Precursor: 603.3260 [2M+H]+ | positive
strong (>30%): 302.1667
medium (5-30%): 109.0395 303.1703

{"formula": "C17H20FN3O", "smiles": "c1(C(=O)N2CCC(Cc3ccc(F)cc3)CC2)cn[nH]c1C", "instrument": "Bruker timsTOF Pro 2", "collision_energy": "20 eV", "ccs": "252.2"}
